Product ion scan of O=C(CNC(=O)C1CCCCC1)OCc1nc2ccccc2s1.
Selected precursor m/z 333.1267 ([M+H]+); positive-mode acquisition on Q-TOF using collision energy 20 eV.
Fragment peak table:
{"mz_values": [148.0227, 333.1272, 223.0544, 166.0330, 150.0195, 83.0859, 168.1031, 111.0810],
 "intensity_values": [100, 47, 8, 8, 6, 4, 4, 2],
 "ann": ["C8H6NS+", "C17H21N2O3S+", "C10H11N2O2S+", "C8H8NOS+", "", "C6H11+", "C9H14NO2+", "C7H11O+"]}
CCS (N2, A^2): 175.7
